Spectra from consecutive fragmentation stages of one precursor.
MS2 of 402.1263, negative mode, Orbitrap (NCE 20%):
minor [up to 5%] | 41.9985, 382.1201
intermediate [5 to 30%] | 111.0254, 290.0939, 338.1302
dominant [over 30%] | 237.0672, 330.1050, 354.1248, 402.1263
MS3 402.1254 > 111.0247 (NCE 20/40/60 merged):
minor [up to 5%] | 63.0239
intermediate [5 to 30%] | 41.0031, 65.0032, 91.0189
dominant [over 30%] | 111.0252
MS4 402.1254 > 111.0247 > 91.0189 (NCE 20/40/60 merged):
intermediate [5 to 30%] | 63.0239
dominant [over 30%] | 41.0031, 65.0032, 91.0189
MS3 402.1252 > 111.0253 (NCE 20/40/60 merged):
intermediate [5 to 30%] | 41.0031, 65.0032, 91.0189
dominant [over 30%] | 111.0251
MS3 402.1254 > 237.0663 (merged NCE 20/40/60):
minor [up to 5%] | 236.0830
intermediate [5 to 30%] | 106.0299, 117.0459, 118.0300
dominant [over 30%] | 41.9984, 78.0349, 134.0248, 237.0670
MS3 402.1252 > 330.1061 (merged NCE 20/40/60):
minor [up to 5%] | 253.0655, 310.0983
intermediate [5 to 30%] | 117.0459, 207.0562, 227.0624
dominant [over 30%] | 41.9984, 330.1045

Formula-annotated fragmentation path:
C23H17FN3O3- -(C17H13N3O2)-> C6H4FO- -(FH)-> C6H3O-
Q: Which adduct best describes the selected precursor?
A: [M-H]-
Q: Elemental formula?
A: C23H18FN3O3
Q: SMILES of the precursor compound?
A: CC(Oc1ccccc1F)C(=O)Nc1ccc(-c2nc(-c3ccccc3)no2)cc1
